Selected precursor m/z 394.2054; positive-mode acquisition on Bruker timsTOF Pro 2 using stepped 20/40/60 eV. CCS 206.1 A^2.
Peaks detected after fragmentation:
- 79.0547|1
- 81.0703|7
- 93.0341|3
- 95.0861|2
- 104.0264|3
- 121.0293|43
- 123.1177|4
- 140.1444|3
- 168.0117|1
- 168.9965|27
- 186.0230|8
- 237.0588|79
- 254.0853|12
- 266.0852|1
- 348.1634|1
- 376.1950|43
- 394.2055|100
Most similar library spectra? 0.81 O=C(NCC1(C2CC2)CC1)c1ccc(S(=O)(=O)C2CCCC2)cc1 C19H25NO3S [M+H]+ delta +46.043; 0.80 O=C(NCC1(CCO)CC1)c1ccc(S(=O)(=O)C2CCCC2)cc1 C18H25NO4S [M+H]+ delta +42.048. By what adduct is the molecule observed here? [M+H]+. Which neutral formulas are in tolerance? C21H29ClFN3O (-0.5 ppm), C21H31NO4S (+1.9 ppm), C19H34ClFNO2P (-4.7 ppm), C21H32ClN3S (-6.2 ppm); 61 CHNOPSFCl formulas within 10 ppm. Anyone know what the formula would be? C21H31NO4S. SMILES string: O=C(NCC1(CCO)CCCCC1)c1ccc(S(=O)(=O)C2CCCC2)cc1. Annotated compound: 4-(cyclopentanesulfonyl)-N-{[1-(2-hydroxyethyl)cyclohexyl]methyl}benzamide.
